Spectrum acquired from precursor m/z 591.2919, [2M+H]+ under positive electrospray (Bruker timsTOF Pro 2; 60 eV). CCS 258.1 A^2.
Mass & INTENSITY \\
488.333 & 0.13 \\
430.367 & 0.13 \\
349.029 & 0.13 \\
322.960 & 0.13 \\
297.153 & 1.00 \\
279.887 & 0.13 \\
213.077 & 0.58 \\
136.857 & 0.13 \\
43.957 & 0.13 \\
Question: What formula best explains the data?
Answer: C16H17N5O
Question: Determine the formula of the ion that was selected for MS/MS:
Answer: C32H35N10O2+
Question: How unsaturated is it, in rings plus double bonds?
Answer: 11
Question: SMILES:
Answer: COc1ccccc1C1CCCN1c1ccc2nncn2n1
